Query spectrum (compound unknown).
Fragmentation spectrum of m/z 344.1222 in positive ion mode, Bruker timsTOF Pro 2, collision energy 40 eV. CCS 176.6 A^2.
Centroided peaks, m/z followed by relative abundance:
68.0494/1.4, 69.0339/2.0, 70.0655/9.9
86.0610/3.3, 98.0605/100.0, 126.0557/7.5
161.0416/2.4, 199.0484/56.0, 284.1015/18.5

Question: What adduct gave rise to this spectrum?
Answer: [M+H]+
Question: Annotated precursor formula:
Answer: C15H17F3N3O3+
Question: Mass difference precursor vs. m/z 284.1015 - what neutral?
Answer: C2H4O2
Question: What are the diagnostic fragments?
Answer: 70.0655 = pyrrolinium (proline/pyrrolidine immonium)
Question: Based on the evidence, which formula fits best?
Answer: C15H16F3N3O3
Question: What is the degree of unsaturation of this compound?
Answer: 8
Question: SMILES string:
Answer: CC(=O)Nc1ccc(C(F)(F)F)cc1NC(=O)CN1CCCC1=O
